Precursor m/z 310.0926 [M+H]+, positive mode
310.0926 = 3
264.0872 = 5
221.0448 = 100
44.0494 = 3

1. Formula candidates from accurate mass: C10H11F4N5O2 (+1.4 ppm), C9H18F3NO5S (-1.5 ppm), C14H15NO7 (+1.5 ppm), C15H14ClF2N3 (+2.9 ppm); 23 CHNOPSFCl formulas within 5 ppm
2. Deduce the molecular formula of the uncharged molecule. C14H15NO7
3. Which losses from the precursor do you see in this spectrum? CH2O2 (formic acid (or H2O + CO)) to 264.0872
4. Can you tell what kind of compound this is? Benzopyrans / 1-benzopyrans
5. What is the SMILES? COc1c(O)c(C)cc2oc(NC(C)C(=O)O)c(O)c(=O)c12
6. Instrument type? Orbitrap ID-X
7. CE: NCE 20
